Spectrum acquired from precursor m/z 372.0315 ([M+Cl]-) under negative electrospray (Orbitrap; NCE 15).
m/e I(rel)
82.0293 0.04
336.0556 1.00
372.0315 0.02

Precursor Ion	C15H13Cl2FN3O3-
Fragments	336.0556 C15H12ClFN3O3-; 82.0293 C4H4NO-
Formula	C15H13ClFN3O3
Smiles	Cc1cc(C(=O)N2CC(C(=O)Nc3ccc(F)c(Cl)c3)C2)no1
